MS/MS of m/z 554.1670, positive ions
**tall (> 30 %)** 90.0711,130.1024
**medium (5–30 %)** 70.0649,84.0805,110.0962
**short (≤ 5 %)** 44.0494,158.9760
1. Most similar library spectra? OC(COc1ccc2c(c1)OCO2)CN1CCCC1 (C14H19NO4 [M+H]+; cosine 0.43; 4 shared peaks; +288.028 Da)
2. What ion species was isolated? [M+H]+
3. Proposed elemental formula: C31H30Cl2FNO3
4. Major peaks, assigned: 130.1024 C7H13FN+, 110.0962 C7H12N+, 90.0711 C4H9FN+, 84.0805 C5H10N+, 70.0649 C4H8N+
5. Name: Amcenestrant
6. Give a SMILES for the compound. O=C(O)c1ccc2c(c1)CCCC(c1ccc(Cl)cc1Cl)=C2c1ccc(OC2CCN(CCCF)C2)cc1
7. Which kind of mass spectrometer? Orbitrap ID-X
8. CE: NCE 45%
